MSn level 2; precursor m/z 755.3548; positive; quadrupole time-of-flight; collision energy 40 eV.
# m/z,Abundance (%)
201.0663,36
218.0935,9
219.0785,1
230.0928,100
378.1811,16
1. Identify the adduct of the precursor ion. [2M+H]+
2. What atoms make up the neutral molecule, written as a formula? C22H23N3O3
3. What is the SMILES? c1(OC)cccc(-c2cc(C(=O)NCC3CCOC3c3ccccc3)[nH]n2)c1
